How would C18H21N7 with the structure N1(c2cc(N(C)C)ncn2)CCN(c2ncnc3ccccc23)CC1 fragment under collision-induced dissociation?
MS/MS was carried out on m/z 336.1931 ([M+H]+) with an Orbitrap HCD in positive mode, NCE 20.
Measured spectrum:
tall, over 30%: 336.1927
medium, 5 to 30%: 191.1290,172.0869,165.1134
short, up to 5%: 192.1243,126.0911
